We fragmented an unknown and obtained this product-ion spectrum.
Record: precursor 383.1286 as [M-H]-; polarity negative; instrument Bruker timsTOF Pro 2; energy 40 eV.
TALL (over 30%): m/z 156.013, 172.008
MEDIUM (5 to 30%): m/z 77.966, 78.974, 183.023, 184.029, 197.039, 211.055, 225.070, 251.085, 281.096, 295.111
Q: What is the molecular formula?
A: C17H24N2O6S
Q: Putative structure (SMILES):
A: CC1CC2(CCO1)CN(c1ccc(S(N)(=O)=O)cc1C(=O)O)CC(C)O2
Q: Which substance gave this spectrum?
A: 2-{2,8-dimethyl-1,9-dioxa-4-azaspiro[5.5]undecan-4-yl}-5-sulfamoylbenzoic acid
